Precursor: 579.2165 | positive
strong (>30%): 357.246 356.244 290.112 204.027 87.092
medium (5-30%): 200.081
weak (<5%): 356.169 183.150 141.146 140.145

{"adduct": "[2M+H]+", "neutral_mass": "289.1038", "formula": "C12H14F3N3O2", "fragments": "87.092 C4H11N2+", "smiles": "NC1CCN(C(=O)Cn2cccc(C(F)(F)F)c2=O)C1", "instrument": "Bruker timsTOF Pro 2", "collision_energy": "40 eV", "ccs": "214.6"}
